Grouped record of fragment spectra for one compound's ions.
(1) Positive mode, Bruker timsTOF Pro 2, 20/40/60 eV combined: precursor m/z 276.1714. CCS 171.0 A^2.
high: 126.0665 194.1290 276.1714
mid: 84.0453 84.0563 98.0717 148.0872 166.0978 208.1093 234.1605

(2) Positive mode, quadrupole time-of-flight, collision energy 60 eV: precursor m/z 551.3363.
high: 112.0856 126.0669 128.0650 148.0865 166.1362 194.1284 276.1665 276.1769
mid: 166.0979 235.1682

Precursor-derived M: 275.1641 from 276.1714 as [M+H]+, 275.1645 from 551.3363 as [2M+H]+.
Question: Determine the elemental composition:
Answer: C15H21N3O2
Question: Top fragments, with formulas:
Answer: from the [2M+H]+ precursor, 194.1284 C10H16N3O+; 166.0979 C8H12N3O+; 148.0865 C8H10N3+; 126.0669 C5H8N3O+
Question: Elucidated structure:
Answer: O=C1CC(c2noc(C3CCC3)n2)CN1CC1CCC1
